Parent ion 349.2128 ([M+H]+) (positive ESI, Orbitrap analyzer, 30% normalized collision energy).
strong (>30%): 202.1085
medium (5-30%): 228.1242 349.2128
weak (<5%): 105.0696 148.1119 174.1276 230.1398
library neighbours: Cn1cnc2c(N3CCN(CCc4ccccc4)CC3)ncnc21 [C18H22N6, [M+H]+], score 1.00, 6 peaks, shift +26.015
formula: C20H24N6
smiles: Cc1nc(N2CCN(CCc3ccccc3)CC2)cc(-n2cccn2)n1
